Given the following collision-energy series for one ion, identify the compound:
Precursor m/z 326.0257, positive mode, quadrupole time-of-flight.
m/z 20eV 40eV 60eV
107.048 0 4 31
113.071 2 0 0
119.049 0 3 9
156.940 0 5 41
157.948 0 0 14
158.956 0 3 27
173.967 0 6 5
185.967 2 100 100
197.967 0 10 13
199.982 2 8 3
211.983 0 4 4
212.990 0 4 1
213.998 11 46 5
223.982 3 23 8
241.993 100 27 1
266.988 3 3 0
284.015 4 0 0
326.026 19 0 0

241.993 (C8H9BrN3O+) is most intense at low collision energy but is overtaken by 185.967 (C5H5BrN3+) at high collision energy.
Question: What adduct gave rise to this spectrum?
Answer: [M+H]+
Question: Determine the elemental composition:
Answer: C11H12BrN5O2
Question: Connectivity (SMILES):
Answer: c1(C)nc(C2CN(c3ncc(Br)cn3)CCO2)no1
